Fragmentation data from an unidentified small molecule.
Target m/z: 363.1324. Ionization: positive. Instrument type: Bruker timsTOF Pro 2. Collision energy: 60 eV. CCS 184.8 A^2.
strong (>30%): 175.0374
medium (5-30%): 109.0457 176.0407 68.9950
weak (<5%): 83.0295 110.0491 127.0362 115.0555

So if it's [M+H]+, the molecule itself is 363.1324 - 1.0073 = 362.1251 Da.
Formula: C19H17F3N2O2, +2.5 ppm, RDBE 11 (one of 108 candidates at 10 ppm).
Identify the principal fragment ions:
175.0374 C8H6F3O+, loss of C11H12N2O
68.9950 CF3+, loss of C18H18N2O2
Proposed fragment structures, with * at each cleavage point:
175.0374 *Cc1ccc(OC(F)(F)F)cc1
68.9950 *C(F)(F)F
Structure: CN(Cc1ccc(OC(F)(F)F)cc1)C(=O)NCC#Cc1ccccc1 (C19H17F3N2O2).
